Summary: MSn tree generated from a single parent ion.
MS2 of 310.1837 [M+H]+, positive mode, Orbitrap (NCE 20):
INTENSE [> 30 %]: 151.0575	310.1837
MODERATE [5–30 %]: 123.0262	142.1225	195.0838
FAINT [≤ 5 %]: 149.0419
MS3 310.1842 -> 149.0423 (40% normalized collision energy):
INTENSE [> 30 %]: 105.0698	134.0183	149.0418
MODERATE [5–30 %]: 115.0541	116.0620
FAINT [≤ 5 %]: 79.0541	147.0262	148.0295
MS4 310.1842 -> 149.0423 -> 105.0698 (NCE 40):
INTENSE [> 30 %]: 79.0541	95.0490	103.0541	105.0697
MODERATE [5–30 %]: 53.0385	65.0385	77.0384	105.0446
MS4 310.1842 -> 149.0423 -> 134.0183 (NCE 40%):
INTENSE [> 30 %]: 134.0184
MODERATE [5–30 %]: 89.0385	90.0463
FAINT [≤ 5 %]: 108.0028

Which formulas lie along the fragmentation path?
C17H28NO2S+ -(C8H19NO2)-> C9H9S+ -(CS)-> C8H9+
C17H28NO2S+ -(C8H19NO2)-> C9H9S+ -(CH3)-> C8H6S+
FORMULA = C17H27NO2S
SMILES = Cc1ccc(SCCOCCN2CC(C)OC(C)C2)cc1
